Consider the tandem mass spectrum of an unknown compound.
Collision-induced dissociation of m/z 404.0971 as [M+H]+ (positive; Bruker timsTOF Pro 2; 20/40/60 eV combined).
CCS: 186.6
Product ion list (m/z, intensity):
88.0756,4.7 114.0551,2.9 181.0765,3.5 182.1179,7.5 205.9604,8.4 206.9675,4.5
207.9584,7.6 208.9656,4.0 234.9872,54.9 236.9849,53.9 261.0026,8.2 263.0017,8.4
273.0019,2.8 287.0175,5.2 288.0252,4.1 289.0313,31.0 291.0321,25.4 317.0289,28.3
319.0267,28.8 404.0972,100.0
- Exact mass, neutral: 403.0895
- Fragment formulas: 317.0289 C15H14BrN2O+; 289.0313 C14H14BrN2+; 287.0175 C14H12BrN2+; 261.0026 C12H10BrN2+; 234.9872 C10H8BrN2+; 205.9604 C9H5BrN+; 182.1179 C10H16NO2+; 88.0756 C4H10NO+
- Suggest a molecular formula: C19H22BrN3O2
- SMILES: O=C(C1CCN(c2ccc3cccc(Br)c3n2)CC1)N1CCOCC1
- Give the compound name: 8-bromo-2-[4-(morpholine-4-carbonyl)piperidin-1-yl]quinoline
